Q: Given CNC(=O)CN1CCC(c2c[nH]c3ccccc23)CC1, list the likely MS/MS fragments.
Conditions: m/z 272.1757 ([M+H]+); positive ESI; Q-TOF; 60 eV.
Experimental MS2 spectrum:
low abundance (below 5%): 127.055 [C10H7+] 143.086 [C11H11+] 152.063 [C12H8+] 153.069 [C12H9+]
less abundant (5-30%): 70.065 [C4H8N+] 96.081 [C6H10N+] 128.063 [C10H8+] 130.066 [C9H8N+] 154.066 [C11H8N+] 155.074 [C11H9N+] 167.073 [C12H9N+] 168.081 [C12H10N+] 169.089 [C12H11N+] 170.096 [C12H12N+]
abundant (above 30% of base peak): 115.055 [C9H7+] 142.066 [C10H8N+]
